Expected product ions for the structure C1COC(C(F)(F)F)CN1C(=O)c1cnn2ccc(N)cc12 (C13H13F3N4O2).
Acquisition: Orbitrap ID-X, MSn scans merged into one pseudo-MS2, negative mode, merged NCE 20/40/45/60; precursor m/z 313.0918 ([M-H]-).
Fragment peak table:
{64.0192, 208}
{65.0145, 75}
{65.9985, 80}
{68.9952, 246}
{91.0302, 57}
{132.0565, 1000}
{158.0357, 177}
{313.0917, 956}
